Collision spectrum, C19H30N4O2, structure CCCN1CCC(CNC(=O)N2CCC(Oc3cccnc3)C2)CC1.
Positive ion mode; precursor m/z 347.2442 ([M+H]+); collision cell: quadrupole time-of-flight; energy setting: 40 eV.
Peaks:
below 5%: 191.0823, 141.1034, 98.0969, 163.0513, 96.0450 | 5-30%: 140.1443, 120.0450 | above 30% of base peak: 183.1501
Collision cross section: 177.5
